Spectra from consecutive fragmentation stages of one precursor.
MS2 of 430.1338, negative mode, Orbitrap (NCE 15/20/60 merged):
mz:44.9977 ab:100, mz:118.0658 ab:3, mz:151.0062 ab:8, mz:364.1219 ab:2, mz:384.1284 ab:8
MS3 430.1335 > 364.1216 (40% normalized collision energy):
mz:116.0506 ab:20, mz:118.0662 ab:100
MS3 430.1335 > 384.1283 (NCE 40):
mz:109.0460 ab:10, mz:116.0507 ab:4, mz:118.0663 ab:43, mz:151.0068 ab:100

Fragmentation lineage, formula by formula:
C22H22ClFN3O3- -(CH3FO2)-> C21H19ClN3O-
C22H22ClFN3O3- -(CH2O2)-> C21H20ClFN3O-
Adduct	[M+HCOO]-
Formula	C21H21ClFN3O
Smiles	N#Cc1cc(Cl)ccc1N1CCC(C(=O)NCCc2ccccc2F)CC1
